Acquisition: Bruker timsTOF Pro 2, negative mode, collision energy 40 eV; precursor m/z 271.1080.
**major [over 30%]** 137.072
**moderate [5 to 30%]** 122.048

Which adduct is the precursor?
[M-H]-
Monoisotopic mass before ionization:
272.1161
Formula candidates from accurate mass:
C15H16N2O3 (-3.0 ppm), C15H19ClF2 (+3.5 ppm), C7H17FN4O6 (+7.6 ppm); 26 CHNOPSFCl formulas within 10 ppm
What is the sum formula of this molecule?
C15H16N2O3
Annotated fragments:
137.072 C7H9N2O-, 122.048 C6H6N2O-
Structure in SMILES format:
CC(C)c1cc(=O)n(Cc2ccc(C(=O)O)cc2)cn1
